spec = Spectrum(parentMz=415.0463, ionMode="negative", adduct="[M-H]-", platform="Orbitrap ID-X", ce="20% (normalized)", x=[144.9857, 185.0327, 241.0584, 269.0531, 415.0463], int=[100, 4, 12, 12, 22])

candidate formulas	C10H23Cl2FN4O4S2 (+3.4 ppm), C18H13ClF4N2O3 (-3.6 ppm), C12H19F2N4O4PS2 (-4.2 ppm), C21H18Cl2N2OS (+4.5 ppm); 155 CHNOPSFCl formulas within 5 ppm
formula	C18H13ClF4N2O3
precursor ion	C18H12ClF4N2O3-
fragments	185.0327 C8H4F3N2-, 144.9857 C6H3ClFO-
class	Benzenoids > Benzene and substituted derivatives > Trifluoromethylbenzenes
smiles	O=C(Nc1ccc(C#N)c(C(F)(F)F)c1)C(C)(O)COc1ccc(Cl)c(F)c1
name	S-23
